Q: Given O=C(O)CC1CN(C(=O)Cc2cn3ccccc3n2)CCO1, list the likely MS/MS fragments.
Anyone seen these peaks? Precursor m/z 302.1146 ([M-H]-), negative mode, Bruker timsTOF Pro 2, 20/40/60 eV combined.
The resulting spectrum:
Mass	relative abundance %	label
302.1151	61	C15H16N3O4-
258.1258	4	C14H16N3O2-
175.0515	18
157.0409	29	C9H5N2O-
144.0666	100	C6H10NO3-
131.0615	44	C8H7N2-
129.0453	8	C8H5N2-
CCS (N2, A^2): 168.4
